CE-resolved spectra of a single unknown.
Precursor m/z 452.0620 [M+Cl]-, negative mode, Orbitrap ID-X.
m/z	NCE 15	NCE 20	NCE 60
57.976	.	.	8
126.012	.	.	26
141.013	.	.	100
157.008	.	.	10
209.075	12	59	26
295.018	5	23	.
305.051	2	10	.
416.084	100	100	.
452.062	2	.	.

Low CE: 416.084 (C20H19ClN3O3S-) most intense. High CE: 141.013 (C5H5N2OS-) most intense.
Fragments: 416.084 C20H19ClN3O3S-; 141.013 C5H5N2OS-; 126.012 C6H5ClN-
Formula: C20H20ClN3O3S
Smiles: CNC(=S)N(Cc1ccc(OC)cc1)C1CC(=O)N(c2ccc(Cl)cc2)C1=O
Name: N-[1-(4-chlorophenyl)-2,5-dioxo-3-pyrrolidinyl]-N-(4-methoxybenzyl)-N'-methylthiourea
